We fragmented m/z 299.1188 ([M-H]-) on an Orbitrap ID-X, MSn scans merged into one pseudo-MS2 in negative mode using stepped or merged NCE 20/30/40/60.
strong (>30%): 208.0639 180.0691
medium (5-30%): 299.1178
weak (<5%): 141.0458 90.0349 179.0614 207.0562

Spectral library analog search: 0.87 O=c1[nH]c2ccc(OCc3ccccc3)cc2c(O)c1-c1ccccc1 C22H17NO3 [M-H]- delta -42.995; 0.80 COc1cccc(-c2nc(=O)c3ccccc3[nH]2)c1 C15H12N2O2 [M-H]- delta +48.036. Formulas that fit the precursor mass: C13H26Cl2O3 (+0.6 ppm), C20H16N2O (-0.6 ppm), C14H21ClF4 (-2.4 ppm), C7H15F3N8O2 (-3.1 ppm), C11H25ClN2O3S (-4.5 ppm); 20 CHNOPSFCl formulas within 5 ppm. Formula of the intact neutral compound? C20H16N2O. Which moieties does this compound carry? phenol, benzene ring, imidazole. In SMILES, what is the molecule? Oc1ccc(-c2nc3ccccc3n2Cc2ccccc2)cc1.
